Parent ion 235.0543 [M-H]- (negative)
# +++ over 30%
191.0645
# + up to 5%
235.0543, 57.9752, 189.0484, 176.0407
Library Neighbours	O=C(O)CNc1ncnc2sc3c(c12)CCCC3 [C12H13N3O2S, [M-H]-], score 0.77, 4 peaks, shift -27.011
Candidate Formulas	C11H12N2O2S (-1.6 ppm), C5H11F3N2O5 (-1.8 ppm), C6H13ClN6S (+2.0 ppm), C6H12F4N2OS (+3.9 ppm), C13H13ClO2 (+5.0 ppm); 11 CHNOPSFCl formulas within 5 ppm
Formula	C11H12N2O2S
Fragments	191.0645 C10H11N2S-
Smiles	CCc1nc(C)c2c(C)c(C(=O)O)sc2n1
Instrument	Orbitrap ID-X
Collision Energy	merged NCE 15/20/60
